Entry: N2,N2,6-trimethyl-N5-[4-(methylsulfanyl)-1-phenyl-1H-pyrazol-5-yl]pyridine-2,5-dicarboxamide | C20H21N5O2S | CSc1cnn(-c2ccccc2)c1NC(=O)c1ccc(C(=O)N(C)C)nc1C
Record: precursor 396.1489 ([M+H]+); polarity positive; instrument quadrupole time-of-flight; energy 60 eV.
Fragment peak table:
91.0424 = 18 C6H5N+; 92.0505 = 40 C6H6N+; 94.0660 = 27 C6H8N+; 120.0451 = 37 C7H6NO+; 122.0609 = 17 C7H8NO+; 161.0723 = 48 C9H9N2O+; 163.0874 = 35 C9H11N2O+; 171.0560 = 17 C10H7N2O+; 185.0593 = 94; 190.0205 = 36; 205.0440 = 42; 217.0320 = 26; 220.0878 = 43; 221.0869 = 22 C10H13N4S+; 232.0860 = 18; 247.0983 = 38 C15H11N4+; 248.0846 = 87; 249.0894 = 48; 250.0959 = 41; 275.0940 = 100 C16H11N4O+
Ion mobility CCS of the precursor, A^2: 191.1
